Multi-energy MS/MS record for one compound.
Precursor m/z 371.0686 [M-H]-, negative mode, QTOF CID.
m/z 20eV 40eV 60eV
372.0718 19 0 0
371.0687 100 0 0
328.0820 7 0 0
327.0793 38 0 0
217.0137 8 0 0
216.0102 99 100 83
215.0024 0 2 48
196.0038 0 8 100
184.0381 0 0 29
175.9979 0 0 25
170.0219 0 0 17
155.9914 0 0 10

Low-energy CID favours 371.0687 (C16H14F3N2O3S-), whereas high-energy CID favours 196.0038 (C9H4F2NS-).
Fragments: 327.0793 C15H14F3N2OS-, 196.0038 C9H4F2NS-, 175.9979 C9H3FNS-
Formula: C16H15F3N2O3S
Smiles: Cc1c(C(=O)N2CCCC(C(=O)O)C2)sc2nc(C(F)(F)F)ccc12
